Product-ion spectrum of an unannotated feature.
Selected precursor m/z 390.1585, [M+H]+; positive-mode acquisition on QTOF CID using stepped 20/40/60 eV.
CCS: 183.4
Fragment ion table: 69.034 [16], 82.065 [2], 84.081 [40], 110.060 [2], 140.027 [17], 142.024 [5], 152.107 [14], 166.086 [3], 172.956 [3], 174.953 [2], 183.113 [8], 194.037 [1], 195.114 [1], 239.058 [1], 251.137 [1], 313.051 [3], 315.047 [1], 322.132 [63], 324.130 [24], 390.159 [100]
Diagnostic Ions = 84.081 = tetrahydropyridinium (piperidine type)
Formula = C20H24ClN3O3
Name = 1-(3-chlorophenyl)-N-(1-cyclopropanecarbonylpiperidin-4-yl)-5-oxopyrrolidine-3-carboxamide
Smiles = O=C(NC1CCN(C(=O)C2CC2)CC1)C1CC(=O)N(c2cccc(Cl)c2)C1
